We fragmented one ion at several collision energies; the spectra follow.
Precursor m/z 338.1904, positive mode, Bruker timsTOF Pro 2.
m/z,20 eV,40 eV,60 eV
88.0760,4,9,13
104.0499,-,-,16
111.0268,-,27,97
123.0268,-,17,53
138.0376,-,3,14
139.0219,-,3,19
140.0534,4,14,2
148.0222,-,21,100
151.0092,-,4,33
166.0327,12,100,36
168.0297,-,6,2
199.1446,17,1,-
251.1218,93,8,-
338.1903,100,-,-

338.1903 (C17H28N3O2S+) dominates at low energy and 148.0222 (C8H6NS+) at high energy.
Which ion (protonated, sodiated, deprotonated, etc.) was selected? [M+H]+
Note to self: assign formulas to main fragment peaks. 251.1218 C13H19N2OS+; 199.1446 C10H19N2O2+; 166.0327 C8H8NOS+; 151.0092 C7H5NOS+; 148.0222 C8H6NS+; 140.0534 C7H10NS+; 138.0376 C7H8NS+; 123.0268 C7H7S+
Chemical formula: C17H27N3O2S
Resolved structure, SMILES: CCC(C)(CNC(=O)N1CCc2sccc2C1)N1CCOCC1
